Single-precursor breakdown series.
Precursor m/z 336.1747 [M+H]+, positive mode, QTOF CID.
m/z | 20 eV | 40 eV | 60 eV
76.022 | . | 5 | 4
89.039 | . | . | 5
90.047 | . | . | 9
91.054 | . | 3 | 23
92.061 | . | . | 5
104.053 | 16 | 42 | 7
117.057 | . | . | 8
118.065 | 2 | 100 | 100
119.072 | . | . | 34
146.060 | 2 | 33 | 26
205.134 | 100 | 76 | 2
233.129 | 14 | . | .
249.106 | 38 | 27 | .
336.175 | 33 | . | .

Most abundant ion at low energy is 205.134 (C12H17N2O+); at high energy it is 118.065 (C8H8N+).
Q: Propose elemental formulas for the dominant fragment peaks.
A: 249.106 C13H17N2OS+; 233.129 C13H17N2O2+; 205.134 C12H17N2O+; 146.060 C9H8NO+; 118.065 C8H8N+; 104.053 C4H10NS+; 91.054 C7H7+
Q: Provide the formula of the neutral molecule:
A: C17H25N3O2S
Q: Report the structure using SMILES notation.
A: CCCNC(=O)CNc1ccc(CC(=O)N2CCSCC2)cc1
